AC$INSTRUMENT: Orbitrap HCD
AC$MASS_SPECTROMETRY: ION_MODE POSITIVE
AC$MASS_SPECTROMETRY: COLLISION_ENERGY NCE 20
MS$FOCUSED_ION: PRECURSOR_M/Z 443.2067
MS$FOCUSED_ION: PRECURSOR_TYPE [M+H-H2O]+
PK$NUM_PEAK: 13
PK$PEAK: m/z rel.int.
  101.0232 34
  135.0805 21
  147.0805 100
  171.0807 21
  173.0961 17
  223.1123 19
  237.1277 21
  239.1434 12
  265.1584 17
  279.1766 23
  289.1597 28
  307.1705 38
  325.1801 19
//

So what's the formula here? C25H32O8. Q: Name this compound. Prednisolone hemisuccinate. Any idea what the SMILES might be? CC12C=CC(=O)C=C1CCC1C2C(O)CC2(C)C1CCC2(O)C(=O)COC(=O)CCC(=O)O.
